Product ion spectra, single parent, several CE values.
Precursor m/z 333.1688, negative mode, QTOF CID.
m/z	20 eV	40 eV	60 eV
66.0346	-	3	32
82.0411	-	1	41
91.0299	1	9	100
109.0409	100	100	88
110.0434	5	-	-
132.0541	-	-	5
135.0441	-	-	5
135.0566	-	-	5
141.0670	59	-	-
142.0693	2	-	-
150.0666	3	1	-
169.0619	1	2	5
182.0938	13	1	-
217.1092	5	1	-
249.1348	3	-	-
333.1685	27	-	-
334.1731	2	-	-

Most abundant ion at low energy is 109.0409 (C5H5N2O-); at high energy it is 91.0299 (C5H3N2-).
1. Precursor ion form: [M-H]-
2. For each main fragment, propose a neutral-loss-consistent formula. 182.0938 C8H12N3O2-; 141.0670 C6H9N2O2-; 109.0409 C5H5N2O-; 91.0299 C5H3N2-; 82.0411 C3H4N3-; 66.0346 C4H4N-
3. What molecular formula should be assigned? C15H22N6O3
4. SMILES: C1(c2nc(C)no2)CC(OC)CN1C(=O)Nc1ccnn1C(C)C
